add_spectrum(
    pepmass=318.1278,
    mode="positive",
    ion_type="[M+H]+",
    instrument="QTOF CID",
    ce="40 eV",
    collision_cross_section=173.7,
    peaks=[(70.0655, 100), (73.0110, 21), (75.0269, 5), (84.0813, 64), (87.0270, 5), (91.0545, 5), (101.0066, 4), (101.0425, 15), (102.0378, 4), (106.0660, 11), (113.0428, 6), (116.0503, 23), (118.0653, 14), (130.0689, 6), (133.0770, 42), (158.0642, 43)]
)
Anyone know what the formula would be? C16H19N3O2S. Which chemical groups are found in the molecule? amide, thioether, benzene ring. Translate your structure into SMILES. c1cccc(C)c1-c1noc(CSC(C)C(=O)NCC=C)n1.
